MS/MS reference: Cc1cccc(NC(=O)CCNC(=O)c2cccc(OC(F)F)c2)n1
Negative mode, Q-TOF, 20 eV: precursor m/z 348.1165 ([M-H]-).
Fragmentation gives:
107.0617 (113, C6H7N2-), 107.0665 (22), 161.0724 (910, C9H9N2O-), 186.0373 (999, C8H6F2NO2-), 348.1175 (385, C17H16F2N3O3-)
CCS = 178.2
